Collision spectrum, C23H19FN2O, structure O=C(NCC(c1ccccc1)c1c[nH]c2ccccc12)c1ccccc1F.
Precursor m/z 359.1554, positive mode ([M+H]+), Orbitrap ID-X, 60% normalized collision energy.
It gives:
103.0539 / 323
115.0539 / 20
118.0648 / 26
123.0238 / 1000
142.0650 / 66
204.0809 / 32
205.0886 / 46
220.1123 / 68
